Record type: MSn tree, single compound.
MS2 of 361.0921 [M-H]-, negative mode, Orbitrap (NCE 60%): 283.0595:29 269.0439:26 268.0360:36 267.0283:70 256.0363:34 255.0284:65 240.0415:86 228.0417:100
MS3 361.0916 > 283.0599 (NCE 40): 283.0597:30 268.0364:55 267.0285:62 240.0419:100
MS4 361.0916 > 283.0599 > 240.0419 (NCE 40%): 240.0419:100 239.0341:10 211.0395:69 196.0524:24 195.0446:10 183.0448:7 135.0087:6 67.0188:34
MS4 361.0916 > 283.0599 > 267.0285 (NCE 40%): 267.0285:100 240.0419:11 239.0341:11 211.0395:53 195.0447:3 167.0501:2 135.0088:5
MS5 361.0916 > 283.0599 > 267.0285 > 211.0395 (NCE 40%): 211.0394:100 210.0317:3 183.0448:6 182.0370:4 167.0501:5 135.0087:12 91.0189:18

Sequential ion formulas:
C18H17O8- -(C2H6O3)-> C16H11O5- -(C2H3O)-> C14H8O4-
C18H17O8- -(C2H6O3)-> C16H11O5- -(CH4)-> C15H7O5- -(C2O2)-> C13H7O3-
1. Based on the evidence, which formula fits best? C18H18O8
2. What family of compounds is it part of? 1-benzopyrans
3. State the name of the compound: Secosterigmatocystin
4. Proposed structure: c1(OC)cc(O)c(C(CO)C(O)CO)c2oc3cccc(O)c3c(=O)c12
